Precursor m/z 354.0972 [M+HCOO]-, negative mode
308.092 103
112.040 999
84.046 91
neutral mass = 309.0993
candidate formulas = C13H16ClN5O2 (-0.8 ppm), C8H19ClF3N5S (-3.8 ppm), C11H15N7O2S (-5.8 ppm), C11H15ClF3N5 (+7.1 ppm); 46 CHNOPSFCl formulas within 10 ppm
formula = C13H16ClN5O2
fragments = 308.092 C13H15ClN5O2-; 112.040 C5H6NO2-; 84.046 C4H6NO-
smiles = CNC(=O)C1CC(=O)N(C2CN(c3ncc(Cl)cn3)C2)C1
instrument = Bruker timsTOF Pro 2
collision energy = stepped 20/40/60 eV
ccs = 185.6
